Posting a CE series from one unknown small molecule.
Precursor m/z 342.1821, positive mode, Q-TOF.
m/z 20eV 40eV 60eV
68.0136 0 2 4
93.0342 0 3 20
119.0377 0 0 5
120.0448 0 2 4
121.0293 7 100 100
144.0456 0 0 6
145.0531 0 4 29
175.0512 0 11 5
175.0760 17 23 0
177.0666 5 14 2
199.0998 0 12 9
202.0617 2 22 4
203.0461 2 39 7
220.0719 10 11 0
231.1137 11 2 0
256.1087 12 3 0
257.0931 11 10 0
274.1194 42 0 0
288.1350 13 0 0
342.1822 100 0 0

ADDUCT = [M+H]+
FRAGMENTS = 288.1350 C15H18N3O3+, 274.1194 C14H16N3O3+, 257.0931 C14H13N2O3+, 256.1087 C14H14N3O2+, 231.1137 C13H15N2O2+, 220.0719 C10H10N3O3+, 203.0461 C10H7N2O3+, 202.0617 C10H8N3O2+
FORMULA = C19H23N3O3
SMILES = n1oc(-c2ccc(OCC3CC3)cc2)nc1CC(=O)NC1CCCC1
